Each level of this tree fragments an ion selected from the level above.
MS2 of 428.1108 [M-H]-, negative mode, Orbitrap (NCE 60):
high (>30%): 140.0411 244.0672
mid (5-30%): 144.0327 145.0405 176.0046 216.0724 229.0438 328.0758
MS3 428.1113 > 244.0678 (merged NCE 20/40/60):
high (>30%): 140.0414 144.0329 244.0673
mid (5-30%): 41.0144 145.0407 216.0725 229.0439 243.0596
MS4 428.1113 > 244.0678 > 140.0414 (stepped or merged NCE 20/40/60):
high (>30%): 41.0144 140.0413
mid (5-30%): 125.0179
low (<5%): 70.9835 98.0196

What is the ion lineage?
C21H22N3O3S2- -(C8H10NO2S)-> C13H12N2OS- -(C7H4O)-> C6H8N2S-
Formula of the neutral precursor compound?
C21H23N3O3S2
Assigned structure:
CC(C)c1csc(NC(=O)c2ccc(S(=O)(=O)N(C)Cc3ccccc3)cc2)n1
